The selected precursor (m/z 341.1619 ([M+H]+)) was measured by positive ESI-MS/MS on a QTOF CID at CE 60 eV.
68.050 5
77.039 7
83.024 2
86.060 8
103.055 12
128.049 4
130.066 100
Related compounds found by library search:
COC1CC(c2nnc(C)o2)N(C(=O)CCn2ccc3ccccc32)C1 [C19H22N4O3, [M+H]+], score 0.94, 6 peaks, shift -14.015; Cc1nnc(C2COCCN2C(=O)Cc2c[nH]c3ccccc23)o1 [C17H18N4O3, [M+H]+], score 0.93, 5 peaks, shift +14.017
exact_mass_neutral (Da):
340.1535
Which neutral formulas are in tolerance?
C18H20N4O3 (+3.2 ppm), C14H26ClFN2O4 (-5.6 ppm), C13H18F2N8O (-7.5 ppm), C8H21ClF4N8 (+9.5 ppm); 47 CHNOPSFCl formulas within 10 ppm
Which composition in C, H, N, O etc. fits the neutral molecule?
C18H20N4O3
Identify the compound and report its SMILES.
Cc1noc(C2CC(O)CN2C(=O)CCn2ccc3ccccc32)n1
